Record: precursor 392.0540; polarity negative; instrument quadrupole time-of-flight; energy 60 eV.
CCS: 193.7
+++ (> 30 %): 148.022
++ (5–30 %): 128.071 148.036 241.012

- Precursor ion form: [M-H]-
- what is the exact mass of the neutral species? 393.0617
- What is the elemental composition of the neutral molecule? C17H16FN3O3S2
- Annotate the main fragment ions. 148.022 C8H6NS-
- Putative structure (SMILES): Cc1nc2ccc(S(=O)(=O)N(C)CC(=O)Nc3ccc(F)cc3)cc2s1
